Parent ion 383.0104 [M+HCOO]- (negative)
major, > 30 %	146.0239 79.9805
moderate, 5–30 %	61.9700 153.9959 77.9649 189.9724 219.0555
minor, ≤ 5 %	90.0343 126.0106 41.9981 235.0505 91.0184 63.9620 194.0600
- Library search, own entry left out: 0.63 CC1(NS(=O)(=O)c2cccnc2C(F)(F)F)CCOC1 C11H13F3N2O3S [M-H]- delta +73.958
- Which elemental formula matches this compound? C14H11ClN2O4S
- What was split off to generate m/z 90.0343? C9H8ClNO6S
- Class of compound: Organoheterocyclic compounds > Isoindoles and derivatives > Isoindolines
- Structure, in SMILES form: NS(=O)(=O)c1cc(C2(O)NC(=O)c3ccccc32)ccc1Cl
- Molecule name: chlorthalidone
- Instrument: Orbitrap ID-X
- Which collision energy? NCE 60
